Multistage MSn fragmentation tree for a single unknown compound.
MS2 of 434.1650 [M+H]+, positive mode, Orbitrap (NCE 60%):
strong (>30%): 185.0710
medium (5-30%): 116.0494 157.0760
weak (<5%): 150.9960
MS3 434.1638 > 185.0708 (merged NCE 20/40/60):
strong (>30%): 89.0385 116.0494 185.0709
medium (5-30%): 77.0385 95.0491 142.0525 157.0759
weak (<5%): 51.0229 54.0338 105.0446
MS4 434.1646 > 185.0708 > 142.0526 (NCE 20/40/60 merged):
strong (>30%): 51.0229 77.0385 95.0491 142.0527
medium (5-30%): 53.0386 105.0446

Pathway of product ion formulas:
C23H24N5O2S+ -(C12H15N3OS)-> C11H9N2O+ -(C2H3O)-> C9H6N2+
Best-fit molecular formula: C23H23N5O2S. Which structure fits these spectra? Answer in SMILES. Cn1nc(-c2ccccc2)cc1C(=O)N1CCCC(Cc2nc(-c3ccsc3)no2)C1.
